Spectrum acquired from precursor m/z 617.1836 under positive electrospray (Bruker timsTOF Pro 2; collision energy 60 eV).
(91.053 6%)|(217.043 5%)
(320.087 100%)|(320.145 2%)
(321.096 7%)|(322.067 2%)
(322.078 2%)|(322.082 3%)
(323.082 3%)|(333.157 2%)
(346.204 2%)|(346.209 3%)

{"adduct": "[2M+Na]+", "formula": "C13H19N3OS2", "precursor_ion": "C26H38N6NaO2S4+", "fragments": "320.087 C13H19N3NaOS2+; 217.043 C11H9N2OS+", "groups": "urea, thioether, thiazole", "smiles": "N(C(=O)N1CCSCC1)C(c1nc(C)cs1)C1CC1"}
